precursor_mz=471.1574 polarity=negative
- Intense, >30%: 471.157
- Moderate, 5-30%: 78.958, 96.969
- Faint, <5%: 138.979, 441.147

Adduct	[M-H]-
Candidate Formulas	C22H30FO8P (-3.3 ppm), C13H27F3N4O11 (+3.9 ppm), C21H25FN8S2 (+4.1 ppm); 160 CHNOPSFCl formulas within 5 ppm
Formula	C22H30FO8P
Class	Pregnane steroids
Smiles	O(CC(=O)C1(O)C(C)CC2C3CCC4=CC(=O)C=CC4(C)C3(F)C(O)CC21C)P(=O)(O)O
Instrument	Orbitrap ID-X
Collision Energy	NCE 20
